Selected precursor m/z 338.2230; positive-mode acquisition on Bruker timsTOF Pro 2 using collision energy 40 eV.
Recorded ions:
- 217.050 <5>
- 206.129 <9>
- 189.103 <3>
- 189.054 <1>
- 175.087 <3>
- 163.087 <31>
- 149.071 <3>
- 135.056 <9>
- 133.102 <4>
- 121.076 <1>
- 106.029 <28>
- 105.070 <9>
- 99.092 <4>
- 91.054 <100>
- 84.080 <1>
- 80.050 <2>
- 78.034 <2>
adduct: [M+H]+
neutral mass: 337.2154
precursor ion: C21H28N3O+
fragments: 206.129 C11H16N3O+, 163.087 C9H11N2O+, 135.056 C7H7N2O+, 106.029 C6H4NO+, 105.070 C8H9+
formula: C21H27N3O
groups: amide, tertiary amine, benzene ring, pyridine
name: 1-(2-methyl-2-phenylpropyl)-4-(pyridine-4-carbonyl)-1,4-diazepane
smiles: c1cc(C(=O)N2CCCN(CC(C)(C)c3ccccc3)CC2)ccn1
